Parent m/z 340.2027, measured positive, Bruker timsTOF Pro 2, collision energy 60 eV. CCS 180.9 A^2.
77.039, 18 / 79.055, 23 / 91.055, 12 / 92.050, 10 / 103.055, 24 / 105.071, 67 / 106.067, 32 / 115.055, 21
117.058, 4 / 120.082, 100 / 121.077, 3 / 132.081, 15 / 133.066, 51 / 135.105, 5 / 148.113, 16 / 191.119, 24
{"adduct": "[M+H]+", "neutral_mass": "339.1947", "formula": "C20H25N3O2", "rdbe": "10", "smiles": "CC(C)C(CNC(=O)NC1c2ccccc2CC1O)c1cccnc1"}
